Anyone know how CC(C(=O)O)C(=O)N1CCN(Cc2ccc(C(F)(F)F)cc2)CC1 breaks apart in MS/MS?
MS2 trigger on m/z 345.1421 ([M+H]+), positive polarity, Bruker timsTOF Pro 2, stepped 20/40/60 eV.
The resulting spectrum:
{"moz": [85.0765, 109.0450, 159.0420, 245.1268, 271.1060, 301.1526, 345.1427],
 "h": [7, 9, 52, 100, 3, 5, 4]}
Ion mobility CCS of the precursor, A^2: 175.2
